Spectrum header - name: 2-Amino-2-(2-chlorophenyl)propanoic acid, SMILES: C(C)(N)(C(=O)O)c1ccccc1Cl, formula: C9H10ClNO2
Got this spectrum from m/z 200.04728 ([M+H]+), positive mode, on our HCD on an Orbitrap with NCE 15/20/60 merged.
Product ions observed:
m/z, I(rel) (%), Annotation
183.02077, 100, C9H8ClO2+
137.01517, 52, C8H6Cl+
102.04614, 38, C8H6+
155.02576, 25, C8H8ClO+
200.04738, 19, C9H11ClNO2+
165.01023, 18, C9H6ClO+
43.01773, 16, C2H3O+
91.05395, 15, 
119.04894, 11, C8H7O+
95.04889, 9, 
154.04179, 8, C8H9ClN+
